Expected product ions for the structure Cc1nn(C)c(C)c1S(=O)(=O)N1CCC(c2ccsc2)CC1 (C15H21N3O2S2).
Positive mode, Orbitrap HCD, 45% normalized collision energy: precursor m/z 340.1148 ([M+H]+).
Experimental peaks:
major, 30-100% | 56.0494,173.0380
moderate, 5-30% | 110.0838,125.0709,127.0865,166.0687,340.1150
minor, 0-5% | 42.0339,109.0759,111.0916,146.9569,168.0843,175.0327
